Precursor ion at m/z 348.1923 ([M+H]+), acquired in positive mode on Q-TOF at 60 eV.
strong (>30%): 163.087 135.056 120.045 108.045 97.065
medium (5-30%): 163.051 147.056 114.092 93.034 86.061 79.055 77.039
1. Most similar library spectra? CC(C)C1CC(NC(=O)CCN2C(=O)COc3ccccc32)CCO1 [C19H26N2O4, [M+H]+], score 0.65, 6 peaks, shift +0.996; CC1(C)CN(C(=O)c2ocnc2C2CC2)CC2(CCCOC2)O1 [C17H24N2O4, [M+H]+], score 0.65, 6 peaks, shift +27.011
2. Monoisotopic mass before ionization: 347.1845
3. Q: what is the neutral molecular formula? C18H25N3O4
4. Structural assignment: CCOc1ccc(-c2noc(CN(C)C3(CO)CCOCC3)n2)cc1
